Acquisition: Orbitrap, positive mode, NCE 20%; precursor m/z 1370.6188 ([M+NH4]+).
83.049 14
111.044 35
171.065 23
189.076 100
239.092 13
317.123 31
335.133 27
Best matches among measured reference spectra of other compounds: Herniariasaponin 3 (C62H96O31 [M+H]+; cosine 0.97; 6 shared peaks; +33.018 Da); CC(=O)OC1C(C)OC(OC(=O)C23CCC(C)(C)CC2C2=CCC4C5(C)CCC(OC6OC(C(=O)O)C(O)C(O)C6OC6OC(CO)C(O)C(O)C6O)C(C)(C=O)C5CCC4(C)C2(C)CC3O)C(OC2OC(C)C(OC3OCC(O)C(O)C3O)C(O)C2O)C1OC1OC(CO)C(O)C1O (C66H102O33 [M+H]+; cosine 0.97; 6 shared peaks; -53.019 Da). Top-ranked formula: C62H96O32. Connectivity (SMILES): CC(=O)OC1C(C)OC(OC(=O)C23CCC4(C)C(=CCC5C6(C)CC(O)C(OC7OC(C(=O)O)C(O)C(O)C7O)C(C)(C(=O)O)C6CCC54C)C2CC(C)(C)CC3O)C(OC2OC(C)C(O)C(OC3OC(CO)C(O)C(O)C3O)C2O)C1OC1OC(CO)C(O)C(O)C1O.
